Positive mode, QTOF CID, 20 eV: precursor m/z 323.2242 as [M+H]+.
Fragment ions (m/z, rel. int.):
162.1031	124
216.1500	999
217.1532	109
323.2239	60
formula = C20H26N4
smiles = CN(c1ccccc1)C1CCN(c2ncc3c(n2)CCCC3)CC1
name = N-methyl-N-phenyl-1-(5,6,7,8-tetrahydroquinazolin-2-yl)piperidin-4-amine
